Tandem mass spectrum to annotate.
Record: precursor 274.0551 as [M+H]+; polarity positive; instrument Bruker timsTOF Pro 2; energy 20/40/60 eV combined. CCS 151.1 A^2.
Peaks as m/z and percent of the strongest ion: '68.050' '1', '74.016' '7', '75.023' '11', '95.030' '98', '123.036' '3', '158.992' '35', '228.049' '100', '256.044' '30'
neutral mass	273.0471
precursor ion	C11H13FNO4S+
fragments	256.044 C11H11FNO3S+; 228.049 C10H11FNO2S+; 158.992 C6H4FO2S+; 95.030 C6H4F+; 75.023 C6H3+
neutral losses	H2O (water) to 256.044; CH2O2 (formic acid (or H2O + CO)) to 228.049
formula	C11H12FNO4S
rdbe	6
groups	carboxylic acid; sulfonamide; benzene ring; pyrrolidine; aryl fluoride
smiles	O=C(O)C1CCN(S(=O)(=O)c2cccc(F)c2)C1
name	1-(3-fluorobenzenesulfonyl)pyrrolidine-3-carboxylic acid
